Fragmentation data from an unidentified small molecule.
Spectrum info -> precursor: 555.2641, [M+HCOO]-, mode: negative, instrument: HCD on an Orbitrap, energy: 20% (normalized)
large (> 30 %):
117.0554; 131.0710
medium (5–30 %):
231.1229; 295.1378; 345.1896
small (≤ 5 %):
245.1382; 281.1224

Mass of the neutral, [M+HCOO]- basis: 555.2641 - 44.9982 = 510.2659 Da
We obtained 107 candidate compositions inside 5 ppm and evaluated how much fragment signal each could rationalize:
C20H42N6O5S2 +0.2 ppm, 100%
C24H43FO8S -0.7 ppm, 100%
C20H34N10O6 -0.7 ppm, 100%
C27H42O7S +1.5 ppm, 100%
C23H42O12 -3.4 ppm, 100%
Result: C23H42O12 (-3.4 ppm, RDBE 3). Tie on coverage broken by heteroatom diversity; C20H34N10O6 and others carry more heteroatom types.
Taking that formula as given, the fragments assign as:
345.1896 C17H29O7-, loss of C7H14O7
295.1378 C12H23O8-, loss of C12H20O6
231.1229 C11H19O5-, loss of C13H24O9
131.0710 C6H11O3-, loss of C18H32O11
117.0554 C5H9O3-, loss of C19H34O11
Verdict: C(OC(=O)C(OC(=O)C(OC(=O)C(O)C(C)CC)C(C)C)C(C)CC)C(O)C(O)C(O)C(O)CO (formula C23H42O12).
What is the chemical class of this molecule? Organic acids and derivatives > Peptidomimetics > Depsipeptides
